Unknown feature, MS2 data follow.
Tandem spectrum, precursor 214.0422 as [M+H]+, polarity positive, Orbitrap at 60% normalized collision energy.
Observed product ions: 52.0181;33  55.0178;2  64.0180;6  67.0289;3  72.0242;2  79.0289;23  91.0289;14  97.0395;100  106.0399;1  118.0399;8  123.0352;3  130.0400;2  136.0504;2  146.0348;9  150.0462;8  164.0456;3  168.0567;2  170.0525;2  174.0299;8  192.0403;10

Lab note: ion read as [M+H]+, so M = 214.0422 - 1.0073 = 213.0349 Da.
5 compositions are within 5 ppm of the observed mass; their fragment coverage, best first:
C8H5F2N3O2 -0.3 ppm, 92%
C9H9FNO2P -2.7 ppm, 23%
C13H8ClN +1.9 ppm, 19%
Flag: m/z 146.0348 has no C9H9FNO2P-derived formula; C8H5F2N3O2 gives C7H4N3O+.
Scoring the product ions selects C8H5F2N3O2 (mass error -0.3 ppm, RDBE 7).
The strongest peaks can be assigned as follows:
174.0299 C8H4N3O2+, loss of F2H2
150.0462 C7H5FN3+, loss of CHFO2
146.0348 C7H4N3O+, loss of CH2F2O
118.0399 C6H4N3+, loss of C2H2F2O2
Pretty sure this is 2-(difluoromethyl)imidazo[1,2-a]pyrazine-3-carboxylic acid, C8H5F2N3O2, SMILES FC(F)c1nc2cnccn2c1C(=O)O.
